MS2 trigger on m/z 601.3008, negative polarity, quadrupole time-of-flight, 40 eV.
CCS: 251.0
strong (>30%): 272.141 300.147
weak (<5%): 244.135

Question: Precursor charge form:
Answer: [2M-H]-
Question: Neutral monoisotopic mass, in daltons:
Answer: 301.1539
Question: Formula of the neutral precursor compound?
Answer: C15H19N5O2
Question: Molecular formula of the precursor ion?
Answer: C30H37N10O4-
Question: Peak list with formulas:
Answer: 300.147 C15H18N5O2-
Question: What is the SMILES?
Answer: O=C(COC1CCCCC1)Nc1cccc(-c2nnn[nH]2)c1
Question: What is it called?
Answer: 2-(cyclohexyloxy)-N-[3-(1H-1,2,3,4-tetrazol-5-yl)phenyl]acetamide
